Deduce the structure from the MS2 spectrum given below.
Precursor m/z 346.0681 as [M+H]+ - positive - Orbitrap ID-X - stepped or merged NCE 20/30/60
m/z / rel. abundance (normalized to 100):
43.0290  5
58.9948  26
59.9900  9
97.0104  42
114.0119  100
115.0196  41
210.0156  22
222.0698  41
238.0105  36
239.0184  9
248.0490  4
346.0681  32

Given [M+H]+, one obtains M = 346.0681 - 1.0073 = 345.0608 Da.
52 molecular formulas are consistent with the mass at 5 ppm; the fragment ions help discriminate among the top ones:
C10H14F3N3O5S +0.6 ppm, 100%
C16H15N3O2S2 +0.7 ppm, 100%
C13H16FN3O3S2 -2.6 ppm, 100%
C11H16ClN7S2 +3.2 ppm, 100%
Tie-break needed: C16H15N3O2S2 = C11H16ClN7S2 on fragment coverage. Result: C16H15N3O2S2 (+0.7 ppm, RDBE 11).
Top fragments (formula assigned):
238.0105 C9H8N3OS2+, loss of C7H8O
222.0698 C10H12N3OS+, loss of C6H4OS
115.0196 C3H5N3S+, loss of C13H11O2S
114.0119 C3H4N3S+, loss of C13H12O2S
97.0104 C5H5S+, loss of C11H11N3O2S
Bond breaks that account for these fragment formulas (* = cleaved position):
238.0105 *Cc1nnc(NC(=O)Cc2cccs2)s1
222.0698 *Nc1nnc(COc2ccc(C)cc2)s1
115.0196 *Cc1nnc(N*)s1
114.0119 *Cc1nnc(N*)s1
The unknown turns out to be N-{5-[(4-methylphenoxy)methyl]-1,3,4-thiadiazol-2-yl}-2-(2-thienyl)acetamide; its formula is C16H15N3O2S2 and its SMILES is Cc1ccc(OCc2nnc(NC(=O)Cc3cccs3)s2)cc1.
